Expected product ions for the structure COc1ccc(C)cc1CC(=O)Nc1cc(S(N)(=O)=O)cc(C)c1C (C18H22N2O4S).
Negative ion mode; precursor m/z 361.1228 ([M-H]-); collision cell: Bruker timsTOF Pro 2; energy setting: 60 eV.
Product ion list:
(61.9713, 0.23); (63.9635, 0.10); (77.9662, 0.23); (78.9738, 0.32); (79.9820, 1.00); (119.0743, 0.41); (120.0583, 0.80); (161.0718, 0.40); (182.0607, 0.21); (183.0360, 0.09);
(199.0542, 0.09); (225.0338, 0.60)
CCS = 190.7
